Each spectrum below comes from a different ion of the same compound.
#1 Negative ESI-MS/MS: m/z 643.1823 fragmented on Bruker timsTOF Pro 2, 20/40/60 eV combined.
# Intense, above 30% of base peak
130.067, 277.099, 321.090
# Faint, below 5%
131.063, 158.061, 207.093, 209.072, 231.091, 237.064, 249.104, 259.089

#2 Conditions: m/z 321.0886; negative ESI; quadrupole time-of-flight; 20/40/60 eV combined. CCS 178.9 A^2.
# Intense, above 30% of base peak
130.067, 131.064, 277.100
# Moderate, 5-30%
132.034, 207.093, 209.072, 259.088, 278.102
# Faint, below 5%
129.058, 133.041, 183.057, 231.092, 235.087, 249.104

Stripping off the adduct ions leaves 322.0948 from 643.1823 as [2M-H]-; 322.0959 from 321.0886 as [M-H]-.
FORMULA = C18H14N2O4
FRAGMENTS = from the [M-H]- precursor, 277.100 C17H13N2O2-, 259.088 C17H11N2O-, 249.104 C16H13N2O-, 209.072 C13H9N2O-, 132.034 C7H4N2O-
SMILES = O=C(O)c1coc(C(=O)Nc2ccccc2Nc2ccccc2)c1
